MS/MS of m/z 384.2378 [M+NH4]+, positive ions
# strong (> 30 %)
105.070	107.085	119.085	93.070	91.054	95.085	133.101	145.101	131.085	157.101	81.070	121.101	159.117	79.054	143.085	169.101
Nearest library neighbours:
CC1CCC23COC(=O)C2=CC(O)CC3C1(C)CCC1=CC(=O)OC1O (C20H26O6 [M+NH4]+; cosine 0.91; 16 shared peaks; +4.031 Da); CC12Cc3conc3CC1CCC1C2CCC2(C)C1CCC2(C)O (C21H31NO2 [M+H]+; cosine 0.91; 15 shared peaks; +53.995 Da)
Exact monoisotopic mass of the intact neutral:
366.2042
Formula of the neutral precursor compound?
C20H30O6
Fragment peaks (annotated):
145.101 C11H13+; 133.101 C10H13+; 119.085 C9H11+; 107.085 C8H11+; 105.070 C8H9+; 95.085 C7H11+; 93.070 C7H9+; 91.054 C7H7+
What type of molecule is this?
Organoheterocyclic compounds > Dihydrofurans > Furanones
Q: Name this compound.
challenge-230
Candidate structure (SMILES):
CC1CCC2(C)C(CC(O)C(O)C23CO3)C1(C)CCC1=CC(O)OC1=O
Instrument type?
Orbitrap ID-X
Collision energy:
NCE 60
